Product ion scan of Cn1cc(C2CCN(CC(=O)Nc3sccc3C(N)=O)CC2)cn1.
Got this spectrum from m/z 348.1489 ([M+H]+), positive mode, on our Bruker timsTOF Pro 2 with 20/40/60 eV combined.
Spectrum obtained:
+++ over 30%: m/z 135.092 [C8H11N2+] 178.135 [C10H16N3+] 331.123 [C16H19N4O2S+] 348.149 [C16H22N5O2S+]
++ 5 to 30%: m/z 70.065 [C4H8N+] 107.060 [C6H7N2+]
+ up to 5%: m/z 83.060 [C4H7N2+] 94.066 [C6H8N+] 95.060 [C5H7N2+] 333.120
CCS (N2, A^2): 190.9
